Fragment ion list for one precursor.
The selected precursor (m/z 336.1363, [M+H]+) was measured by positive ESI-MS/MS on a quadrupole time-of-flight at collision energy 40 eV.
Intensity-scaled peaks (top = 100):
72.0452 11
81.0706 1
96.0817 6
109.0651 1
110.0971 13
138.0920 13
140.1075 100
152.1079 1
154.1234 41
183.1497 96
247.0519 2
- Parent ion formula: C14H21F3N3OS+
- Fragment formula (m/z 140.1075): C8H14NO+
- Which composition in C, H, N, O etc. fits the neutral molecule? C14H20F3N3OS
- What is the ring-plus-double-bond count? 5
- Identify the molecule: N,N-dimethyl-2-(1-{[5-(trifluoromethyl)-1,3-thiazol-2-yl]methyl}piperidin-4-yl)acetamide
- Proposed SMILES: CN(C)C(=O)CC1CCN(Cc2ncc(C(F)(F)F)s2)CC1
